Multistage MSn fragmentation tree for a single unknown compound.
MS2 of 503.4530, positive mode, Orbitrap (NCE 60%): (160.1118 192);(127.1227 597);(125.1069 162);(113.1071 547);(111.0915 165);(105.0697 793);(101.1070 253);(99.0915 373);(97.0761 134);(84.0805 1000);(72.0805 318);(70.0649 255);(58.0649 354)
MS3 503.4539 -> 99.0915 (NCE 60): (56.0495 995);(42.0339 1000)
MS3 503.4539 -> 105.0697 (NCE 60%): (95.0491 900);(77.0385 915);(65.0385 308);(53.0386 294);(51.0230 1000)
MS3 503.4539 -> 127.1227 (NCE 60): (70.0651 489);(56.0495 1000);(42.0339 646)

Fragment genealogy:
C28H55N8+ -(C20H46N8)-> C8H9+
Determine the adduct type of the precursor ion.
[M+H]+
Neutral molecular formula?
C28H54N8
Chemical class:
Phenylmethylamines
Suggested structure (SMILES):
c1cc(CN2CCCNCCNCCCNCC2)ccc1CN1CCCNCCNCCCNCC1
Name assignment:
Plerixafor
